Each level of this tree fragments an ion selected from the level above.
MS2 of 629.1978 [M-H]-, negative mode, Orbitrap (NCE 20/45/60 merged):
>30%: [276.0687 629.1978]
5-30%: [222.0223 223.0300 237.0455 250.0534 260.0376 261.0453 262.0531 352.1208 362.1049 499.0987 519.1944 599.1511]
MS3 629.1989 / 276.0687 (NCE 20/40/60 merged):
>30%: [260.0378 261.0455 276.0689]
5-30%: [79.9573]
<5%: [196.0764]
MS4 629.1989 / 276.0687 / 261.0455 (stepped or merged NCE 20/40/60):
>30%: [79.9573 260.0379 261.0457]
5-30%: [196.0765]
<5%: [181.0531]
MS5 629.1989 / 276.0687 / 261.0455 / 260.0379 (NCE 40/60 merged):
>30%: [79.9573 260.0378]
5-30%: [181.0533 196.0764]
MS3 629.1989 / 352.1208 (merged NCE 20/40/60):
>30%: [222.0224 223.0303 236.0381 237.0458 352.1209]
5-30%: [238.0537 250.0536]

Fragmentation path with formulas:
C31H37N2O8S2-, minus C17H23NO5S gives C14H14NO3S-, minus CH3 gives C13H11NO3S-, minus H gives C13H10NO3S-
1. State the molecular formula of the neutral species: C31H38N2O8S2
2. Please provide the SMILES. CCN1C(=CC=CC2=[N+](CCCCCC(=O)O)c3ccc(S(=O)(=O)O)cc3C2(C)C)C(C)(C)c2cc(S(=O)(=O)[O-])ccc21
